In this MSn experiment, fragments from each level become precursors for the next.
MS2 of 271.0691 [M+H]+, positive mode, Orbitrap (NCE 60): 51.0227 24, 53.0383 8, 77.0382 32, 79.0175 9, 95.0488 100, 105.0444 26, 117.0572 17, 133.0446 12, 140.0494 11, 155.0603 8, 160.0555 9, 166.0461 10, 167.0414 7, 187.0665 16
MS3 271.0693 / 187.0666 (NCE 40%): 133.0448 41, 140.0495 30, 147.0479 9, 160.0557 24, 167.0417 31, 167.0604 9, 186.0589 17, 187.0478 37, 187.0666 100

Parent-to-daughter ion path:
C12H10F3N2O2+, minus CH2F2O2 gives C11H8FN2+
Identify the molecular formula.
C12H9F3N2O2
Structure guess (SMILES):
Cc1nn(-c2ccccc2)c(C(F)(F)F)c1C(=O)O
